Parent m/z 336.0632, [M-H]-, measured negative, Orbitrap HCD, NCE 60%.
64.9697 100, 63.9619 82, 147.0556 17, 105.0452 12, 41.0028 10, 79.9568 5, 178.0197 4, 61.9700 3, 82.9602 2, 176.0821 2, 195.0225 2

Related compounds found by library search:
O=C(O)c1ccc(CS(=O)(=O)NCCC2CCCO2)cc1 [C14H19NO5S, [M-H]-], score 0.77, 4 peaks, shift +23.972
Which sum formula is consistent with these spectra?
C12H14F3N3O3S
Determine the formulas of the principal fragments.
105.0452 C6H5N2-, 64.9697 HO2S-, 63.9619 O2S-
Translate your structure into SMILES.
Cn1nccc1-c1ccc(CNS(=O)(=O)CCC(F)(F)F)o1
